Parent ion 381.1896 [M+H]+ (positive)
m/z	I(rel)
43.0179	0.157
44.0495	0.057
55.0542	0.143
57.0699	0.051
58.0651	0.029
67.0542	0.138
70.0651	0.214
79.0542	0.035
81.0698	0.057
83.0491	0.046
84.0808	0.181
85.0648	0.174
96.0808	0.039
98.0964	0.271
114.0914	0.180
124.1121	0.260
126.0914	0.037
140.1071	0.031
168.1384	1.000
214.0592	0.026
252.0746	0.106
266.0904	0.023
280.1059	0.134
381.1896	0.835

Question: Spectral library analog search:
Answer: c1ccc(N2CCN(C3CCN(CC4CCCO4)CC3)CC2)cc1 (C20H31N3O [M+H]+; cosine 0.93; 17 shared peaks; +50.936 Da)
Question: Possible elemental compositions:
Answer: C19H23F3N4O (-0.2 ppm), C14H29N4O6P (-0.4 ppm), C16H24F4N4O2 (-3.2 ppm), C16H25ClN8O (-4.4 ppm); 34 CHNOPSFCl formulas within 5 ppm
Question: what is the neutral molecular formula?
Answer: C19H23F3N4O
Question: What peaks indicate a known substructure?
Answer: 84.0808 = tetrahydropyridinium (piperidine type)
Question: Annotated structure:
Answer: FC(F)(F)c1nc(NC2CCN(CC3CCCO3)CC2)c2ccccc2n1
Question: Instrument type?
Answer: Orbitrap ID-X, MSn scans merged into one pseudo-MS2
Question: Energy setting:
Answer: stepped or merged NCE 20/40/45/60
